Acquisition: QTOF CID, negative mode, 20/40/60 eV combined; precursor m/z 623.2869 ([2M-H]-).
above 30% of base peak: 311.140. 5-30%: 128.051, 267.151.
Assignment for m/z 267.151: C17H19N2O-. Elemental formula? C18H20N2O3. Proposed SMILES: O=C(c1nccc2ccccc12)N1CCCCC1CCC(=O)O.
